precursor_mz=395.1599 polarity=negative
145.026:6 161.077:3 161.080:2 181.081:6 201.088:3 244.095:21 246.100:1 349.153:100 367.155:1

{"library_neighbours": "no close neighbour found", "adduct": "[M+HCOO]-", "formula": "C19H21F3N2O", "smiles": "CC(NC(=O)C(C)C(N)c1ccccc1)c1cccc(C(F)(F)F)c1", "instrument": "Bruker timsTOF Pro 2", "collision_energy": "20/40/60 eV combined", "ccs": "192.1"}
